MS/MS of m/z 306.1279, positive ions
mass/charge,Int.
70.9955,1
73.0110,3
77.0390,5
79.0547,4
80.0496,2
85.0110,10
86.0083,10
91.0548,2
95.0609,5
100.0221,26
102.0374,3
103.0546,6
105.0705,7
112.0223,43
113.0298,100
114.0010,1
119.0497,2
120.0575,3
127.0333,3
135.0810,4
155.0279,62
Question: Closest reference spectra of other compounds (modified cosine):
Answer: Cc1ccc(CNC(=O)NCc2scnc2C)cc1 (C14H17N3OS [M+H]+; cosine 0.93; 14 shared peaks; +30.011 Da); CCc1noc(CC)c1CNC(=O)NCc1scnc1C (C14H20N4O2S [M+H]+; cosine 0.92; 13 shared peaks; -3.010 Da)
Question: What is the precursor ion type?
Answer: [M+H]+
Question: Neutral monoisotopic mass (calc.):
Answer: 305.1198
Question: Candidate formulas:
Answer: C8H19N9S2 (+0.5 ppm), C15H19N3O2S (+2.7 ppm), C17H17F2NO2 (-6.9 ppm); 40 CHNOPSFCl formulas within 10 ppm
Question: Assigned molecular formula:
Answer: C15H19N3O2S
Question: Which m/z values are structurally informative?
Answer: 91.0548 = benzyl/tropylium, 77.0390 = phenyl
Question: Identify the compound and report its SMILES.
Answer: COc1ccc(CCNC(=O)NCc2scnc2C)cc1
Question: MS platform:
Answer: Bruker timsTOF Pro 2
Question: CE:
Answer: 60 eV
Question: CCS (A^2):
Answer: 161.6
